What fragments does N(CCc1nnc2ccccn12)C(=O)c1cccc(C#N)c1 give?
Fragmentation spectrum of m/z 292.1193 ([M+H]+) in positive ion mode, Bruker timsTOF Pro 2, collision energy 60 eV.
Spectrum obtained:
75.0230:3[C6H3+] 93.0452:100 102.0342:40[C7H4N+] 117.0580:2[C8H7N+] 133.0638:4[C9H9O+] 146.0719:36[C8H8N3+]
